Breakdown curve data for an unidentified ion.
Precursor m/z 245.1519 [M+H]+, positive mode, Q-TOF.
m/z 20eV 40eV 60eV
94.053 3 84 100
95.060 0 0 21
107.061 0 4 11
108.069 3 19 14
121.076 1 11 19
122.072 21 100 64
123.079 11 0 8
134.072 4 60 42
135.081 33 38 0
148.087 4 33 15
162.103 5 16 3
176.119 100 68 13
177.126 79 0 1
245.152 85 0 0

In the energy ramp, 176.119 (C10H14N3+) starts as the base peak and 94.053 (C5H6N2+) ends as it.
1. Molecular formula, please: C12H16N6
2. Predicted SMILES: Cc1cc(N2CCC(n3ccnn3)CC2)ncn1
